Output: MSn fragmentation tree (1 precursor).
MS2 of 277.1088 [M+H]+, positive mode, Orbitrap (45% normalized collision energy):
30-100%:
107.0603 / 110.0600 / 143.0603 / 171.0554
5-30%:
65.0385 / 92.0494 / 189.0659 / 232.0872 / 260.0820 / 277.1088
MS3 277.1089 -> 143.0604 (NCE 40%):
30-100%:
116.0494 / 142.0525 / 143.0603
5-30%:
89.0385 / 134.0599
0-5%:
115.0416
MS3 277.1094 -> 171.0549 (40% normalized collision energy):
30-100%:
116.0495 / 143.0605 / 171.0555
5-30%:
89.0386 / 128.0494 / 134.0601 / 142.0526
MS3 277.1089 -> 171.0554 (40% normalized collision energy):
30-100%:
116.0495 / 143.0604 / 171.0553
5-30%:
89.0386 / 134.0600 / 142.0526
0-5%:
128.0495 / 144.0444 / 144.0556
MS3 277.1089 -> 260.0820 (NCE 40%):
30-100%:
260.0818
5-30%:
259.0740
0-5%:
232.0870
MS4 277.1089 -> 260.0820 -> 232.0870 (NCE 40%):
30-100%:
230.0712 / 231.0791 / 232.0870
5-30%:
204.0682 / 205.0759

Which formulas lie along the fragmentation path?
C16H13N4O+ -(H3N)-> C16H10N3O+ -(CO)-> C15H10N3+
What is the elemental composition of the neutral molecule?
C16H12N4O
Structure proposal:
c1cccc2[nH]c3c(=O)n(Cc4ccccn4)ncc3c12
